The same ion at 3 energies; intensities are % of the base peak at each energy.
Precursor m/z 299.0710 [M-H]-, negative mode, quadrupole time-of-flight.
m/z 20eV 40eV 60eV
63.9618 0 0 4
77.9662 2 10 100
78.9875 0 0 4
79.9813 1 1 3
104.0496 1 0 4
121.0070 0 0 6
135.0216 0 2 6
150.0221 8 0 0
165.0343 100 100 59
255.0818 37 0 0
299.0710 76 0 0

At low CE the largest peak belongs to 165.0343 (C4H9N2O3S-); by high CE, 77.9662 (NO2S-) is largest.
Fragments	255.0818 C11H15N2O3S-; 165.0343 C4H9N2O3S-; 77.9662 NO2S-
Formula	C12H16N2O5S
Smiles	O=S(=O)(NCc1ccc(C(=O)O)cc1)N1CCOCC1
